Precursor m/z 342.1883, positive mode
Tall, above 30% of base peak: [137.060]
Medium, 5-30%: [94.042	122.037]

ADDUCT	[M+H]+
FORMULA	C18H25F2NO3
SMILES	COc1cc(CN2CCOC3(CCCCC3)C2)ccc1OC(F)F
INSTRUMENT	Bruker timsTOF Pro 2
COLLISION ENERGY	60 eV
CCS	182.2
